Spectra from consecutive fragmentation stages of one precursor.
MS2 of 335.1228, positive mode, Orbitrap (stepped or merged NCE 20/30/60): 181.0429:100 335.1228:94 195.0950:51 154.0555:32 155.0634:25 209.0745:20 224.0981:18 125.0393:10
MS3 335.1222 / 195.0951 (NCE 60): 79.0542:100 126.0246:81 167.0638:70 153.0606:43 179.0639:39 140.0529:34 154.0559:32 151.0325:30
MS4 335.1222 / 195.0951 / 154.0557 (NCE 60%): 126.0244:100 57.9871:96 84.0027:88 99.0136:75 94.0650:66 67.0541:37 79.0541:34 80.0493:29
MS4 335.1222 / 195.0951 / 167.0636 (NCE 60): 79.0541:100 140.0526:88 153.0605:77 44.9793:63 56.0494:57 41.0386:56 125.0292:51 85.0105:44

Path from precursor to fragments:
C17H20FN2O2S+, minus C7H5FO2 gives C10H15N2S+, minus C3H5 gives C7H10N2S+
C17H20FN2O2S+, minus C7H5FO2 gives C10H15N2S+, minus C2H4 gives C8H11N2S+
{"adduct": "[M+H]+", "formula": "C17H19FN2O2S", "smiles": "CCC(Oc1ccc(F)cc1)C(=O)Nc1nc2c(s1)CCCC2"}
